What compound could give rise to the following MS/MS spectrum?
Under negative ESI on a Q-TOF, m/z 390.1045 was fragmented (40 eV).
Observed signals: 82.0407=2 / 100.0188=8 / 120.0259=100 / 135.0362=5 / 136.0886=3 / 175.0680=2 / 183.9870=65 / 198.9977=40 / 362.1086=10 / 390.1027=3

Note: [M-H]- assumed; M = 390.1045 + 1.0073 = 391.1118 Da.
Elemental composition C17H18FN5O3S (+0.9 ppm, RDBE 11), picked from 142 formulas within 10 ppm.
The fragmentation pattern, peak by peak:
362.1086 C16H17FN5O2S-, loss of carbon monoxide (CO)
198.9977 C10H3N2OS-, loss of C7H14FN3O2
183.9870 C7H3FNO2S-, loss of C10H14N4O
120.0259 C7H3FN-, loss of C10H14N4O3S
100.0188 C7H2N-, loss of C10H15FN4O3S
Compound: c1(S(=O)(=O)NC2CCCN(c3ccnn3CC)C2=O)ccc(F)cc1C#N; Formula: C17H18FN5O3S
